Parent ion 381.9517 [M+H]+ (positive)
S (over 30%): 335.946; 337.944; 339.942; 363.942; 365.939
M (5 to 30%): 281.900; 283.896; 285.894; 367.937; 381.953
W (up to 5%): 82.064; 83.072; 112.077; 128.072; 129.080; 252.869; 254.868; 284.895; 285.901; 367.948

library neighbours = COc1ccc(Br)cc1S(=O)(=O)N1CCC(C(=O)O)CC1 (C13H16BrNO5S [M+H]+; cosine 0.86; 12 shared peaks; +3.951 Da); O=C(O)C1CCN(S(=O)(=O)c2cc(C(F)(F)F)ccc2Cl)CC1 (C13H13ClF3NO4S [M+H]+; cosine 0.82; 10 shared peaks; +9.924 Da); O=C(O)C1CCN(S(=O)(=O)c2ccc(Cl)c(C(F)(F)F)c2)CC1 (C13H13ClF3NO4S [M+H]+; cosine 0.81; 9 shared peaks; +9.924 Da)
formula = C12H13BrClNO4S
precursor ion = C12H14BrClNO4S+
fragments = 363.942 C12H12BrClNO3S+; 335.946 C11H12BrClNO2S+; 281.900 C7H6BrClNO2S+; 129.080 C6H11NO2+
rdbe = 6
groups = carboxylic acid; sulfonamide; benzene ring; piperidine; aryl chloride; aryl bromide
smiles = O=C(O)C1CCN(S(=O)(=O)c2ccc(Br)cc2Cl)CC1
instrument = Bruker timsTOF Pro 2
collision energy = 20 eV
ccs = 168.5
